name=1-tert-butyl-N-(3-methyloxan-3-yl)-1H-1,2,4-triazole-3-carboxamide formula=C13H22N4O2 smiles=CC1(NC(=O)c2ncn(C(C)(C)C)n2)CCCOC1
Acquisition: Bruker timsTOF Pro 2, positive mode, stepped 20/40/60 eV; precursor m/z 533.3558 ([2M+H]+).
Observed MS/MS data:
99.081 | 9 [C6H11O+]; 113.046 | 16 [C3H5N4O+]; 169.109 | 3 [C7H13N4O+]; 211.120 | 41 [C9H15N4O2+]; 267.182 | 100 [C13H23N4O2+]
Collision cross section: 236.4
